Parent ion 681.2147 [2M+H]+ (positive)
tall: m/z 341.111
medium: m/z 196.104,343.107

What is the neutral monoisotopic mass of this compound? 340.1028
Write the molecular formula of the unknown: C14H20N4O2S2
Which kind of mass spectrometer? Bruker timsTOF Pro 2
Which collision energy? 40 eV
Collision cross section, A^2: 268.5
